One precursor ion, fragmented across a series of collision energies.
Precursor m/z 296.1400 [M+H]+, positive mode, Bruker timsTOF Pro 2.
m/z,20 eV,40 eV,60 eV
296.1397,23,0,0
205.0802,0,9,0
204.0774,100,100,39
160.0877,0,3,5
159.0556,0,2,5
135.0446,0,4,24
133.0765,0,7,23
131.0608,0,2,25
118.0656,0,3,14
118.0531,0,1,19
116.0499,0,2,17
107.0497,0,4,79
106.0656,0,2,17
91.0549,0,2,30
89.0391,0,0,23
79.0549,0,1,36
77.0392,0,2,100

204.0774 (C10H10N3O2+) dominates at low energy and 77.0392 (C6H5+) at high energy.
Q: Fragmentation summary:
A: 204.0774 C10H10N3O2+, 135.0446 C8H7O2+, 107.0497 C7H7O+, 91.0549 C7H7+, 89.0391 C7H5+, 79.0549 C6H7+, 77.0392 C6H5+
Q: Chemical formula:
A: C17H17N3O2
Q: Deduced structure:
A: C#CCC1(OC(=O)c2ccc(-n3cncn3)c(C)c2)CCC1
